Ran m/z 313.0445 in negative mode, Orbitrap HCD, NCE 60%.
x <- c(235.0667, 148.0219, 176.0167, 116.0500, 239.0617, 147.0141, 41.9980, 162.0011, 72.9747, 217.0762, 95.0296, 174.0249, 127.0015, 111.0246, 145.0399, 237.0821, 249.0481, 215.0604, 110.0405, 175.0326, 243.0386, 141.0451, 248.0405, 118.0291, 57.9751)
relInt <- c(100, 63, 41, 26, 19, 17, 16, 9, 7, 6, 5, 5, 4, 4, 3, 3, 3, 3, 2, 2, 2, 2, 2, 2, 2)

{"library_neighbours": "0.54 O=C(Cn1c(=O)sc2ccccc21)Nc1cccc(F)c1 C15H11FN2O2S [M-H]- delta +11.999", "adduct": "[M-H]-", "formula": "C16H11FN2O2S", "fragments": "235.0667 C15H8FN2-; 176.0167 C9H6NOS-; 148.0219 C8H6NS-", "groups": "lactam, thioether, benzene ring, aryl fluoride", "smiles": "O=C1CSC2(C(=O)Nc3ccccc32)N1c1cccc(F)c1"}
